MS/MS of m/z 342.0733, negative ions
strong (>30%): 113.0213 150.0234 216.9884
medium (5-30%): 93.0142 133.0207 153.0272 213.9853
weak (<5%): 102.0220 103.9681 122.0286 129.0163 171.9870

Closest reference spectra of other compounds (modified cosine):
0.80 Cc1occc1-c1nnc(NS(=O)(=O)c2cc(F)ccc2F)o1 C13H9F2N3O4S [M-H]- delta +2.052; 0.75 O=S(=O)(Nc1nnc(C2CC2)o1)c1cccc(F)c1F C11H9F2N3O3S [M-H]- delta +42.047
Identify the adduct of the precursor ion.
[M-H]-
Proposed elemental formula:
C14H15F2N3O3S
Fragment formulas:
113.0213 C6H3F2-; 102.0220 C6H2N2-; 93.0142 C6H2F-
Moieties:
sulfonamide, benzene ring, aryl fluoride
Suggested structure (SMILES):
O=S(=O)(Nc1nnc(CC2CCCC2)o1)c1c(F)cccc1F
MS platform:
Bruker timsTOF Pro 2
Collision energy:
40 eV
Collision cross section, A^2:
174.7
